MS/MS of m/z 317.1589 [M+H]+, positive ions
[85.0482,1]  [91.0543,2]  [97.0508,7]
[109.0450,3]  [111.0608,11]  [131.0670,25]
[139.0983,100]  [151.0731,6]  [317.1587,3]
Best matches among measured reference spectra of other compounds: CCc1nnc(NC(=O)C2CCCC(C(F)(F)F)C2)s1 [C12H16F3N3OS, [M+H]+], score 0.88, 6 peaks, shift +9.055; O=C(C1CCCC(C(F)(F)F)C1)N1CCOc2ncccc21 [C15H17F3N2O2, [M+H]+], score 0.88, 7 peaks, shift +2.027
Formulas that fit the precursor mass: C10H25ClN4O5 (+0.9 ppm), C14H19F3N4O (+1.7 ppm), C8H22ClFN8O2 (-7.0 ppm); 38 CHNOPSFCl formulas within 10 ppm
Neutral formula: C14H19F3N4O
Identify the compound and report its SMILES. CC1CN(C(=O)C2CCCC(C(F)(F)F)C2)c2ncnn2C1
MS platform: Bruker timsTOF Pro 2
CE: 40 eV
CCS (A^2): 170.3
